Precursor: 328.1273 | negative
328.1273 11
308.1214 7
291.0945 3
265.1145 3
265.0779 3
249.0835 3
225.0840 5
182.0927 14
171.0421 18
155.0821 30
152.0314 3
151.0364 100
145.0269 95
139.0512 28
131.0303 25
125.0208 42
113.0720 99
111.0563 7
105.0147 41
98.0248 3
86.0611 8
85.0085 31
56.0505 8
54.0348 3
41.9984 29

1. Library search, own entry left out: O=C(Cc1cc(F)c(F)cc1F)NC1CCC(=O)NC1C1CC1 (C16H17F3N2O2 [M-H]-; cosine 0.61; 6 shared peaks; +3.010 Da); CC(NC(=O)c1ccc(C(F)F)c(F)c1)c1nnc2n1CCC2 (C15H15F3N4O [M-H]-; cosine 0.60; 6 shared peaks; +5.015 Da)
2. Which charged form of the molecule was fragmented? [M-H]-
3. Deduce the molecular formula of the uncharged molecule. C15H18F3N3O2
4. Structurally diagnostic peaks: 41.9984 = cyanate
5. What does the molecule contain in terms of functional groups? amide, primary amine, benzene ring, aryl fluoride
6. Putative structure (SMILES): O=C(CNC(=O)CC(N)Cc1cc(F)c(F)cc1F)NC1CC1
7. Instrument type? Orbitrap ID-X, MSn scans merged into one pseudo-MS2
8. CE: stepped or merged NCE 20/30/40/60
